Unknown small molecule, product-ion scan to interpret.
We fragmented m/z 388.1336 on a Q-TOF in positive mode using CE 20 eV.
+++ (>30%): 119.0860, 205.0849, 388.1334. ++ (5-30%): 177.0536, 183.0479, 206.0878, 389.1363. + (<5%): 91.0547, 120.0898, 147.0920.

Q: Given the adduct [M+H]+, what is the neutral mass? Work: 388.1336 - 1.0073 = 387.1263 Da.
Even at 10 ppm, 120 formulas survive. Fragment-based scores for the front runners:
C14H16F3N7O3 -0.9 ppm, 90%
C12H21N9O2S2 +0.9 ppm, 90%
C19H21N3O4S +2.7 ppm, 90%
Both C19H21N3O4S and C14H16F3N7O3 annotate the same product ions, yet the formula is C19H21N3O4S (+2.7 ppm, RDBE 11).
Formulas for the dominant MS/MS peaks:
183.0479 C9H11O2S+, loss of C10H11N3O2
147.0920 C9H11N2+, loss of C10H11NO4S
119.0860 C9H11+, loss of C10H11N3O4S
Everything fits CCOc1ccc(-c2nnc(NS(=O)(=O)c3cccc(C(C)C)c3)o2)cc1, a C19H21N3O4S molecule.
